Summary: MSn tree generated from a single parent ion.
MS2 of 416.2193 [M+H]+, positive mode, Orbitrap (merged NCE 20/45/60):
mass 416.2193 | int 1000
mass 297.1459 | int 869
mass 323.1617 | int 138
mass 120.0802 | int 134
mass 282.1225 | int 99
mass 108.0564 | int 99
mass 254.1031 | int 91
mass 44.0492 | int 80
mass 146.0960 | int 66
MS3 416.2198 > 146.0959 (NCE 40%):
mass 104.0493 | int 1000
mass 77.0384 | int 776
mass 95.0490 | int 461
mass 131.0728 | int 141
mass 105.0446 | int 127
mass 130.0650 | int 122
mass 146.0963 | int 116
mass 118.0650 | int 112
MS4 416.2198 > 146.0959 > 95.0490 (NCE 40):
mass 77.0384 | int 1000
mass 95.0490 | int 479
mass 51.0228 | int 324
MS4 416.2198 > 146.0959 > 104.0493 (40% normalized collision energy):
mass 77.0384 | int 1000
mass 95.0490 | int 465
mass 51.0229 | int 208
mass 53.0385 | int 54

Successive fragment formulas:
C23H26N7O+ -(C13H14N6O)-> C10H12N+ -(C3H6)-> C7H6N+
Deduce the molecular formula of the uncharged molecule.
C23H25N7O
Structure, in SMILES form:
COc1ccc(Nc2nc(N3CCN(c4ccccc4)CC3)c3cnn(C)c3n2)cc1
